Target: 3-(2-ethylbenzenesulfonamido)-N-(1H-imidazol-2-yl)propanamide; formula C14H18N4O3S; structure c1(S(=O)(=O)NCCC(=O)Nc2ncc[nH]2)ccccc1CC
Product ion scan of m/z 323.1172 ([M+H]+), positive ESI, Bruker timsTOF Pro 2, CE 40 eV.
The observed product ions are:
84.056,1.00|105.071,0.46|110.036,0.26|96.056,0.12|108.056,0.08|138.067,0.07|
169.032,0.07|120.056,0.06
CCS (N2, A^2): 172.6
